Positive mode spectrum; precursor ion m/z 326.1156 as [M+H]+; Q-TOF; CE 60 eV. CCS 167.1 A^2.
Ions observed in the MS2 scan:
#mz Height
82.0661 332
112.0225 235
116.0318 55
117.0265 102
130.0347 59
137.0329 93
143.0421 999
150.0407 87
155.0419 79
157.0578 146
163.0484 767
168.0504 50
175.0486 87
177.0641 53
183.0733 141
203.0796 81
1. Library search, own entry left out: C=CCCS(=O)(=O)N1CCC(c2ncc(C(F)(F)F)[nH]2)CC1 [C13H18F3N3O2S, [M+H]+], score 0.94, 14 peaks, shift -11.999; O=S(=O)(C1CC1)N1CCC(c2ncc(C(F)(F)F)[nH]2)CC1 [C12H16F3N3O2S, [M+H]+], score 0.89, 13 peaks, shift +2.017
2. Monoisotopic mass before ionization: 325.1072
3. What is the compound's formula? C12H18F3N3O2S
4. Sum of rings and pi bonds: 4
5. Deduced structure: CCCS(=O)(=O)N1CCC(c2nc(C(F)(F)F)c[nH]2)CC1
